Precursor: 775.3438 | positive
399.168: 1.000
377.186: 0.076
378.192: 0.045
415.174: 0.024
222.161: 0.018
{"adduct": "[2M+Na]+", "formula": "C23H24N2O3", "instrument": "Bruker timsTOF Pro 2", "collision_energy": "20 eV", "ccs": "259.4"}
